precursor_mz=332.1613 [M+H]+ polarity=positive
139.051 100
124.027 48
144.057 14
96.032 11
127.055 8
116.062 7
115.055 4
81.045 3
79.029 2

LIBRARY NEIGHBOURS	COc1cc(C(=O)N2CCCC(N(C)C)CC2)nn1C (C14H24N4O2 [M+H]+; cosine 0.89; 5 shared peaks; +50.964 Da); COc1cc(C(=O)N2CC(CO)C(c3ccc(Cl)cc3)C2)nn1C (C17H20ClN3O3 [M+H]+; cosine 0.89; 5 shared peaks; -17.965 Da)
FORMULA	C17H21N3O4
PRECURSOR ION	C17H22N3O4+
SMILES	COc1cccc(C2CC(O)CN2C(=O)c2cc(OC)n(C)n2)c1
INSTRUMENT	Bruker timsTOF Pro 2
COLLISION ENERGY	60 eV
CCS	174.4
